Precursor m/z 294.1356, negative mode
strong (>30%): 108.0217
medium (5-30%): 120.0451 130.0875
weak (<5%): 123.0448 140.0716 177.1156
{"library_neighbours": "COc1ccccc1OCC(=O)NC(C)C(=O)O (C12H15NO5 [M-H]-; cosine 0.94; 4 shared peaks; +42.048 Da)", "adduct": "[M-H]-", "neutral_mass": "295.1420", "candidate_formulas": "C16H17N5O (-1.5 ppm), C15H21NO5 (+3.1 ppm), C13H26FNOS2 (-3.8 ppm), C8H18FN7O4 (+8.3 ppm); 19 CHNOPSFCl formulas within 10 ppm", "formula": "C15H21NO5", "fragments": "140.0716 C7H10NO2-, 130.0875 C6H12NO2-, 123.0448 C7H7O2-, 120.0451 C7H6NO-, 108.0217 C6H4O2-", "name": "2-[2-(4-methoxyphenoxy)acetamido]-4-methylpentanoic acid", "smiles": "c1cc(OCC(=O)NC(CC(C)C)C(=O)O)ccc1OC", "instrument": "Bruker timsTOF Pro 2", "collision_energy": "40 eV", "ccs": "176.0"}
